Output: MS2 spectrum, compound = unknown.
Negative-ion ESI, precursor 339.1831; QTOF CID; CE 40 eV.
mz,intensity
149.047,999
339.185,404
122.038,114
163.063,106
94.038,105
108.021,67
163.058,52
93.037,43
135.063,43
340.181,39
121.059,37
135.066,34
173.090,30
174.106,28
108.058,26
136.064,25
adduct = [M-H]-
formula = C19H24N4O2
smiles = COc1ccc(C2(C(=O)NCc3nccc(N)n3)CCCCC2)cc1
name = N-[(4-aminopyrimidin-2-yl)methyl]-1-(4-methoxyphenyl)cyclohexane-1-carboxamide
